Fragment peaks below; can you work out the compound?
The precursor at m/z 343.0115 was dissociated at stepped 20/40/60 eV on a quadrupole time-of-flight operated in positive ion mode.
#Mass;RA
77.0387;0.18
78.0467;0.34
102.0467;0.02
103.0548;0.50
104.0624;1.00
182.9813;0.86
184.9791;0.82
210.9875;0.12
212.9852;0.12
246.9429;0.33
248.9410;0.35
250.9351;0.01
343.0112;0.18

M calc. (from [M+H]+): 343.0115 - 1.0073 = 342.0042 Da
The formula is C13H15BrN2O2S (+1.4 ppm, RDBE 7).
How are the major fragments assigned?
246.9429 C8H8BrO2S+, loss of C5H8N2
182.9813 C8H8Br+, loss of C5H8N2O2S
104.0624 C8H8+, loss of C5H8BrN2O2S
103.0548 C8H7+, loss of C5H9BrN2O2S
77.0387 C6H5+, loss of C7H11BrN2O2S; phenyl
Cleavage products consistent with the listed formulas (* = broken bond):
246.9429 *S(=O)(=O)c1cc(C)c(Br)cc1C
182.9813 *c1cc(C)c(Br)cc1C
104.0624 *c1cc(C)c(*)cc1C
103.0548 *c1cc(C)c(*)cc1C
Formula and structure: C13H15BrN2O2S; Cc1cc(C)n(S(=O)(=O)c2cc(C)c(Br)cc2C)n1
